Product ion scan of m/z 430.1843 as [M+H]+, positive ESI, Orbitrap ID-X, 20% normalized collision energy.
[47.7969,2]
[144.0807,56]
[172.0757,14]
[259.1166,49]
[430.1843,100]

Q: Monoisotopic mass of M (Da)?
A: 429.1776
Q: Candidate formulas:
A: C17H36NO5PS2 (-0.5 ppm), C24H28FNO3S (-0.9 ppm), C15H30F2N5O3PS (-1.1 ppm), C22H22F3N5O (-1.4 ppm), C21H30Cl2FN3O (+4.7 ppm); 65 CHNOPSFCl formulas within 5 ppm
Q: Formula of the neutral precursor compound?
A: C22H22F3N5O
Q: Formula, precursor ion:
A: C22H23F3N5O+
Q: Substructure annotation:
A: amide, benzene ring, indole, pyrrolidine, pyrimidine, trifluoromethyl
Q: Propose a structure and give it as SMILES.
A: Cn1cc(CC(=O)N2CC3CN(c4nccc(C(F)(F)F)n4)CC3C2)c2ccccc21
